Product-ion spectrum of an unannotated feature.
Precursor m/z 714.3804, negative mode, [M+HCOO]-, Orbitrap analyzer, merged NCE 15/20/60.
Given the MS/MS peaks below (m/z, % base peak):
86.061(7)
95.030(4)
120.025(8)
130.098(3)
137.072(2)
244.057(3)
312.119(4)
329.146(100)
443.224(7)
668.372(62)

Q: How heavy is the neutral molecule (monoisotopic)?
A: 669.3814
Q: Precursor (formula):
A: C36H50F2N7O6-
Q: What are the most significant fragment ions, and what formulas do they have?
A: 668.372 C35H48F2N7O4-, 120.025 C7H3FN-, 86.061 C4H8NO-
Q: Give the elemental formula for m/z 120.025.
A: C7H3FN-
Q: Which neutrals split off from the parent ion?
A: CH2O2 (formic acid from the adduct) to 668.372
Q: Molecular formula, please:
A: C35H49F2N7O4
Q: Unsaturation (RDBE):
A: 14
Q: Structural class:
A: Carboxylic acids and derivatives / Amino acids, peptides, and analogues
Q: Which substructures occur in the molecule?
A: amide; guanidine; benzene ring; aryl fluoride
Q: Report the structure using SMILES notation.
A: CCC(CC)(NC(=O)C(C)C)C(=O)NC(CCCN=C(N)N)C(=O)NC1(C(=O)NC(c2ccc(F)cc2)c2ccc(F)cc2)CCCC1
